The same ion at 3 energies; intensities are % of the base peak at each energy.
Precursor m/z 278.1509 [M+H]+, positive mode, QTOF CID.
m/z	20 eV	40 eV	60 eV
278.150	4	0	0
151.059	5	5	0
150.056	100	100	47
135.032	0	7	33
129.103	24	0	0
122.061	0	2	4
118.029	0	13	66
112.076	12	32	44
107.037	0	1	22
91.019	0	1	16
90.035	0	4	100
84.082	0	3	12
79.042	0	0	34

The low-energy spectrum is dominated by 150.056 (C8H8NO2+), the high-energy spectrum by 90.035 (C6H4N+).
{"formula": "C14H19N3O3", "smiles": "COc1ccc(CC(=O)NCCN2CCCC2=O)nc1"}
